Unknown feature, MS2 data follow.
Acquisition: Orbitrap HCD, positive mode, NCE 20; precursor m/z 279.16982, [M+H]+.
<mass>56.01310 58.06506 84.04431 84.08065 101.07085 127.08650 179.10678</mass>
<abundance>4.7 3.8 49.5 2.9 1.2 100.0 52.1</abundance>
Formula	C15H22N2O3
Groups	methoxy, urea, benzene ring
Smiles	COc1cc(C)c(C(C)NC(=O)N2CCC2)cc1OC
